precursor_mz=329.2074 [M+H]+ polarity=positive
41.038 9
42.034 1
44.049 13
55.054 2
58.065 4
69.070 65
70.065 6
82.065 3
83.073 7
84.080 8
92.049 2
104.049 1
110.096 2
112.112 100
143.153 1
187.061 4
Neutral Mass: 328.2012
Formula: C17H24N6O
Fragments: 112.112 C7H14N+, 69.070 C5H9+, 44.049 C2H6N+
Groups: tertiary amine; urea; benzene ring; piperidine
Smiles: CC1CN(C)CCC1N(C)C(=O)Nc1cnn(-c2ccccc2)n1
Instrument: Orbitrap ID-X
Collision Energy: 60% (normalized)
